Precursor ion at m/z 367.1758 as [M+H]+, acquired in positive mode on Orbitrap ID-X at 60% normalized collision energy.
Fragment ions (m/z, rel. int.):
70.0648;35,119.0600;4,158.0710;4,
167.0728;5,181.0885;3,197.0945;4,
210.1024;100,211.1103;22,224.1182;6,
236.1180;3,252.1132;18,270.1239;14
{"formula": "C20H22N4O3", "smiles": "Cc1nc2c3ccccc3nn2c(C)c1CCC(=O)N1CCCC1C(=O)O"}
